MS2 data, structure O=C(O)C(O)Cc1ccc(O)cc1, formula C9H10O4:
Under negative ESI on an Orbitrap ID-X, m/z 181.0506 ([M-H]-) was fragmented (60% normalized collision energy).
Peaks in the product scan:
44.9979 16
72.9929 44
93.0345 10
106.0424 6
107.0502 20
117.0346 10
119.0502 22
123.0453 4
133.0296 6
134.0374 100
135.0452 47
